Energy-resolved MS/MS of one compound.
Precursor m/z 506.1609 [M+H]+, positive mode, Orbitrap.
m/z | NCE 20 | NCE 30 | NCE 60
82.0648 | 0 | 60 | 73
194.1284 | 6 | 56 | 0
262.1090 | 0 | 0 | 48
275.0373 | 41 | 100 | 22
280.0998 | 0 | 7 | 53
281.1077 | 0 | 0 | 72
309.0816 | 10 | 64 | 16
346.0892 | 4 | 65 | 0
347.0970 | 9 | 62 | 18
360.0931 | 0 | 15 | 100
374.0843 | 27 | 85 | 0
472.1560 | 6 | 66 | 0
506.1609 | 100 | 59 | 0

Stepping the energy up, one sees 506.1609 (C21H25FN7O5S+) lose its lead to 360.0931 (C16H15FN5O2S+).
- Can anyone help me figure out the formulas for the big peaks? 472.1560 C21H23FN7O3S+; 360.0931 C16H15FN5O2S+; 347.0970 C16H16FN4O2S+; 309.0816 C13H14FN4O2S+; 194.1284 C10H16N3O+; 82.0648 C5H8N+
- Empirical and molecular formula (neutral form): C21H24FN7O5S
- What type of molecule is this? Benzenoids > Benzene and substituted derivatives > Benzenesulfonyl compounds
- Which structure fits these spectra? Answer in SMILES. CC(C)c1noc(C2CCN(c3ncnc(Nc4ccc(S(C)(=O)=O)cc4F)c3[N+](=O)[O-])CC2)n1
